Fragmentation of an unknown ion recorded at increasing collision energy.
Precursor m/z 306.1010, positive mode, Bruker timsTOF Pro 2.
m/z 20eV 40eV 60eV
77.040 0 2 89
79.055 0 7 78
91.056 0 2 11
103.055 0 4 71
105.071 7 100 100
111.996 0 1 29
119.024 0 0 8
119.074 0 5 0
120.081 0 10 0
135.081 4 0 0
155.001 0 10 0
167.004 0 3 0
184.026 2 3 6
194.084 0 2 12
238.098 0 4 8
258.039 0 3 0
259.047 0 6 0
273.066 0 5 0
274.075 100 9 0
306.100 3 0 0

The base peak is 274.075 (C14H13ClN3O+) when the collision energy is low and 105.071 (C8H9+) when it is high.
{"adduct": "[M+H]+", "formula": "C15H16ClN3O2", "smiles": "COCc1cccc(CNc2ncc(C(N)=O)cc2Cl)c1"}
